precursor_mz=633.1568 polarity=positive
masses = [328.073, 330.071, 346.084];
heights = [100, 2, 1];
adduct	[2M+Na]+
neutral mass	305.0834
formula	C14H15N3O3S
instrument	Bruker timsTOF Pro 2
collision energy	20 eV
ccs	251.9
